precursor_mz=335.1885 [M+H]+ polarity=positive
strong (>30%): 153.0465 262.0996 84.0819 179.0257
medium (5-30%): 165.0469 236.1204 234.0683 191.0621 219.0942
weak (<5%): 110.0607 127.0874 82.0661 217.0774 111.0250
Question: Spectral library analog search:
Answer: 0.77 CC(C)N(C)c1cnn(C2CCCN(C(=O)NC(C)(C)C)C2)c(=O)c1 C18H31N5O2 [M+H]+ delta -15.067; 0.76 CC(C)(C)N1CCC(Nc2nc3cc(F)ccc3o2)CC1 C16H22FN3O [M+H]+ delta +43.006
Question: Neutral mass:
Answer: 334.1805
Question: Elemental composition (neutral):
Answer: C17H23FN4O2
Question: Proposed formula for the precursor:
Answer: C17H24FN4O2+
Question: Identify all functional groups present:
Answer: urea; benzene ring; piperidine; aryl fluoride
Question: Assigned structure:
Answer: CC(C)(C)NC(=O)N1CCC(Nc2nc3cc(F)ccc3o2)CC1
Question: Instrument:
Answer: Bruker timsTOF Pro 2
Question: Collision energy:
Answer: 40 eV
Question: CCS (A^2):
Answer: 179.3
